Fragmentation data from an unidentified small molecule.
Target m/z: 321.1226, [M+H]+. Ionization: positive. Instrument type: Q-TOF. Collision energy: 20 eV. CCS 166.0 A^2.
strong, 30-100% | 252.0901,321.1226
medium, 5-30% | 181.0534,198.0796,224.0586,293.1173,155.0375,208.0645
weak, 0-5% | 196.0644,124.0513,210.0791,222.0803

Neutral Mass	320.1152
Precursor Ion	C14H18ClN6O+
Fragments	252.0901 C12H15ClN3O+; 224.0586 C10H11ClN3O+; 208.0645 C10H11ClN3+; 198.0796 C9H13ClN3+; 196.0644 C9H11ClN3+; 181.0534 C9H10ClN2+; 155.0375 C7H8ClN2+; 124.0513 C5H6N3O+
Formula	C14H17ClN6O
Rdbe	9
Groups	amide; aniline nitrogen; pyridine; piperazine; aryl chloride
Smiles	O=C(CCn1ccnn1)N1CCN(c2ccc(Cl)cn2)CC1
Name	1-[4-(5-chloropyridin-2-yl)piperazin-1-yl]-3-(1H-1,2,3-triazol-1-yl)propan-1-one
